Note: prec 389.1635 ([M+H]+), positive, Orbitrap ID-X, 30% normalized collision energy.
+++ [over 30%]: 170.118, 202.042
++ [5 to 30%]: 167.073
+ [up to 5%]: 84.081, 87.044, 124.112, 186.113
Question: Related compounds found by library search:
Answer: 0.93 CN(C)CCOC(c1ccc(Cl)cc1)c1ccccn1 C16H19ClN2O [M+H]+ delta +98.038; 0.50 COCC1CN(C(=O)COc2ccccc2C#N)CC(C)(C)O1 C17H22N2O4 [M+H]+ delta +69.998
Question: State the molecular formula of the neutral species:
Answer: C21H25ClN2O3
Question: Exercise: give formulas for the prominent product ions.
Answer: 202.042 C12H9ClN+; 170.118 C9H16NO2+; 167.073 C12H9N+
Question: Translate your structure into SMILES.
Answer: O=C(O)CCCN1CCC(OC(c2ccc(Cl)cc2)c2ccccn2)CC1
Question: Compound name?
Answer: Bepotastine
